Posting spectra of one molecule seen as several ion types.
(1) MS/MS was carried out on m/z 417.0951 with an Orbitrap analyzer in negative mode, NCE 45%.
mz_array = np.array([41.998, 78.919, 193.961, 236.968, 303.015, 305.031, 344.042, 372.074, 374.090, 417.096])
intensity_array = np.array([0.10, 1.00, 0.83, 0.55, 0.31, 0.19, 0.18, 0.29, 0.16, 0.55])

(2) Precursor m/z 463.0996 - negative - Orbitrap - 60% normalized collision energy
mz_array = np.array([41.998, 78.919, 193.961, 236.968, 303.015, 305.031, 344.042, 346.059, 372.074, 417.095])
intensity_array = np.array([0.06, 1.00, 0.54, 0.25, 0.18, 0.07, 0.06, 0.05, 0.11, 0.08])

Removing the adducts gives 418.1024 from 417.0951 as [M-H]-; 418.1014 from 463.0996 as [M+HCOO]-.
Suggest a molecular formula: C19H23BrN4O2. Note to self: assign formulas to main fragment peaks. from the [M+HCOO]- precursor, 417.095 C19H22BrN4O2-, 372.074 C18H19BrN3O-, 236.968 C9H6BrN2O-, 193.961 C8H5BrN-, 78.919 Br-. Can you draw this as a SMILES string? NC(=O)C1CCCN1C1CCN(C(=O)c2cc3c(Br)cccc3[nH]2)CC1. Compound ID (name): 1-[1-(4-bromo-1H-indole-2-carbonyl)piperidin-4-yl]pyrrolidine-2-carboxamide.
